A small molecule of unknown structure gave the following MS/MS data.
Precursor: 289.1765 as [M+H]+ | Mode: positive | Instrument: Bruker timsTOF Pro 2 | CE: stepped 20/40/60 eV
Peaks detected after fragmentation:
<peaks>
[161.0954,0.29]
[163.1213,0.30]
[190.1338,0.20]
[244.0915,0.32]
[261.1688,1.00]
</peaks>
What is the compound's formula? C14H20N6O
What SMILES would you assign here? CCc1cc(N2CC(n3cc(CO)nn3)C2)nc(CC)n1
